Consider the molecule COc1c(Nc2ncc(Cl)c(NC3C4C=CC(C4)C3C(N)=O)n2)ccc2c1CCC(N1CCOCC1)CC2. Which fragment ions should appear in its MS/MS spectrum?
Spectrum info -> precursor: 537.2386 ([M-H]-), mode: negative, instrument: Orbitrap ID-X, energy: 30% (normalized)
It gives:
strong (>30%): 471.1897
medium (5-30%): 428.1841
weak (<5%): 402.1676 456.1675
